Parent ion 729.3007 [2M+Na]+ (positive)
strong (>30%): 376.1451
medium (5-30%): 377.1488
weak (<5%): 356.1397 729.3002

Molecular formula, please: C17H21F2N3O3. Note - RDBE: 8. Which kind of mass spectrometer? Bruker timsTOF Pro 2. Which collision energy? 20/40/60 eV combined. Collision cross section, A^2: 243.8.
